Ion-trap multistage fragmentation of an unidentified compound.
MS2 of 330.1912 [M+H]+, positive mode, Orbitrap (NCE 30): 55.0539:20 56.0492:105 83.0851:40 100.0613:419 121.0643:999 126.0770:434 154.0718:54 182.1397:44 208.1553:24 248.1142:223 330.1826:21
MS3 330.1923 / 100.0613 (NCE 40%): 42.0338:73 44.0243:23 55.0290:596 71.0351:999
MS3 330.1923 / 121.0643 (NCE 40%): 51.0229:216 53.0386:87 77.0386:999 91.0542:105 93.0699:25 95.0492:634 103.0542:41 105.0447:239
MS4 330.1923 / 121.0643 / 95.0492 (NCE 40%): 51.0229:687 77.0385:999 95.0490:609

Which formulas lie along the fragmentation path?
C17H24N5O2+, minus C15H18O2 gives C2H6N5+
C17H24N5O2+, minus C9H15N5O gives C8H9O+, minus C2H2 gives C6H7O+
formula: C17H23N5O2
smiles: CC(Oc1ccccc1)C(=O)NCc1nnnn1C1CCCCC1
